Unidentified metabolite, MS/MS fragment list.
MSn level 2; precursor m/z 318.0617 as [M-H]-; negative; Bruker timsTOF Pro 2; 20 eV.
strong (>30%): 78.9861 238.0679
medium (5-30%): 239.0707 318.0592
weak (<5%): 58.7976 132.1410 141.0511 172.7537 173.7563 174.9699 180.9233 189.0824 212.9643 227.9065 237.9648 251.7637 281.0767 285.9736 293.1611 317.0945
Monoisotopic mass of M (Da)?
319.0690
Any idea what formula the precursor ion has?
C13H14F2NO4S-
For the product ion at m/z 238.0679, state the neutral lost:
CH4O2S
Empirical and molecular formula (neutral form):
C13H15F2NO4S
Structure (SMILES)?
N(C(=O)Cc1cc(F)c(C)cc1F)C1CS(=O)(=O)CC1O
What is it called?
2-(2,5-difluoro-4-methylphenyl)-N-[(3S,4S)-4-hydroxy-1,1-dioxo-1lambda6-thiolan-3-yl]acetamide
